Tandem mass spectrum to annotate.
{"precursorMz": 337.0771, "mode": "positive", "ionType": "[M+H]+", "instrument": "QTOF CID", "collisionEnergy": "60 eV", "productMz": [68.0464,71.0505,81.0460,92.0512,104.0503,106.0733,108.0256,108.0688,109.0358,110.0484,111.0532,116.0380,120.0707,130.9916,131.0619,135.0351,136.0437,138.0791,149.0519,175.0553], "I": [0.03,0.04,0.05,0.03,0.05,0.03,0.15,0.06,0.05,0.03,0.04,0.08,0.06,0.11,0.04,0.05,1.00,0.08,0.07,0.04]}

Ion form [M+H]+; neutral M computed as 337.0771 - 1.0073 = 336.0698.
Elemental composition C14H13FN4O3S (+1.7 ppm, RDBE 10), picked from 111 formulas within 10 ppm.
Breaking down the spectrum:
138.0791 C7H10N2O+, loss of C7H4FN2O2S
135.0351 C7H4FN2+, loss of C7H10N2O3S
108.0256 C6H3FN+, loss of C8H11N3O3S
71.0505 C4H7O+, loss of C10H7FN4O2S
Each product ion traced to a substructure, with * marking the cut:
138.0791 *c1cnn(C2CCOC2)c1
135.0351 *Nc1cc(C#N)ccc1F
108.0256 *Nc1cc(*)ccc1F
71.0505 *C1CCOC1
Structure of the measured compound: N-(5-cyano-2-fluorophenyl)-1-(oxolan-3-yl)-1H-pyrazole-4-sulfonamide, C14H13FN4O3S, N#Cc1ccc(F)c(NS(=O)(=O)c2cnn(C3CCOC3)c2)c1.
